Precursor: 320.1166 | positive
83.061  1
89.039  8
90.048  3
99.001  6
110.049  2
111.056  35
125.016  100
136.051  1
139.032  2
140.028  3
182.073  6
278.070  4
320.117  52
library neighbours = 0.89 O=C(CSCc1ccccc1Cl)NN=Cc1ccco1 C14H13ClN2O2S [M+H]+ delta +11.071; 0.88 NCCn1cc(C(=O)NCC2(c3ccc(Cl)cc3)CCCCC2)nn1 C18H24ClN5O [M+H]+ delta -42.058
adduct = [M+H]+
formula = C16H18ClN3O2
precursor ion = C16H19ClN3O2+
fragments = 125.016 C7H6Cl+; 111.056 C5H7N2O+; 89.039 C7H5+
diagnostic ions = 125.016 = chlorobenzyl
smiles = COc1nccc(C(=O)N(Cc2cccc(Cl)c2)C(C)C)n1
instrument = Bruker timsTOF Pro 2
collision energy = 20/40/60 eV combined
ccs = 248.1
